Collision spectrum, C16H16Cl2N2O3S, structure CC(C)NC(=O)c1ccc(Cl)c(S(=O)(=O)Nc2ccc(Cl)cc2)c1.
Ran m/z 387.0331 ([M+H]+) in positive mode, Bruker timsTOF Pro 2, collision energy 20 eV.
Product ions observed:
- ABUNDANT (30-100%): 127.019; 387.033
- LESS ABUNDANT (5-30%): 126.011; 128.015; 323.071; 344.986
- LOW ABUNDANCE (0-5%): 143.013; 228.021; 281.025
